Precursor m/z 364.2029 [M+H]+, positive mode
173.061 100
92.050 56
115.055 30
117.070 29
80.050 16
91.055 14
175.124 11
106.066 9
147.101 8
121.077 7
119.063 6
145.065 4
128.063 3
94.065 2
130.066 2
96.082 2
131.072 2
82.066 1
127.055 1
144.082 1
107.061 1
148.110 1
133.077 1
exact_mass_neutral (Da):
363.1947
Formula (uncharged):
C22H25N3O2
Total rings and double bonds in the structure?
12
Proposed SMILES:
Cc1c(C(=O)NC2CCN(Cc3ccncc3)CC2)oc2c(C)cccc12
Q: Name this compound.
3,7-dimethyl-N-{1-[(pyridin-4-yl)methyl]piperidin-4-yl}-1-benzofuran-2-carboxamide
Instrument:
Bruker timsTOF Pro 2
CE:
60 eV
CCS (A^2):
194.5
